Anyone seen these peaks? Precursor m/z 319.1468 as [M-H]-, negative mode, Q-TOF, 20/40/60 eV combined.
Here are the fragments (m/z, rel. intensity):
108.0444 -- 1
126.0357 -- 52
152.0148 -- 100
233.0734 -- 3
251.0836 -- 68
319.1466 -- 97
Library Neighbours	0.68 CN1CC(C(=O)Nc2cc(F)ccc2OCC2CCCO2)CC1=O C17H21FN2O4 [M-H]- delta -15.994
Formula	C17H21FN2O3
Fragments	251.0836 C12H12FN2O3-; 233.0734 C12H10FN2O2-; 152.0148 C7H3FNO2-; 126.0357 C6H5FNO-
Groups	amide; lactam; benzene ring; aryl fluoride
Smiles	O=C1CCCC(C(=O)Nc2ccc(F)cc2OC2CCCC2)N1
